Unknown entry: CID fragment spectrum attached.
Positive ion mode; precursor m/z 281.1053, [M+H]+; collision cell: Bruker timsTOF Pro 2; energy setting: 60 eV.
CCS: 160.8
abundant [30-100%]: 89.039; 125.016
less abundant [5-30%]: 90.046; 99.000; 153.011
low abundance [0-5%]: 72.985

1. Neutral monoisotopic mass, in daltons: 280.0979
2. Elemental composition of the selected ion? C14H18ClN2O2+
3. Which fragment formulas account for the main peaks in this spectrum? 153.011 C8H6ClO+, 125.016 C7H6Cl+, 90.046 C7H6+, 89.039 C7H5+
4. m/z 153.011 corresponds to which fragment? C8H6ClO+
5. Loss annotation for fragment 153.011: C6H12N2O
6. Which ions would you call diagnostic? 125.016 = chlorobenzyl
7. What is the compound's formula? C14H17ClN2O2
8. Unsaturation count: 7
9. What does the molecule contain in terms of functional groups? amide, benzene ring, pyrrolidine, aryl chloride
10. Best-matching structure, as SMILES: Cc1ccc(C(=O)N2CC(C)C(C(N)=O)C2)c(Cl)c1
11. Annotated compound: (3S,4S)-1-(2-chloro-4-methylbenzoyl)-4-methylpyrrolidine-3-carboxamide
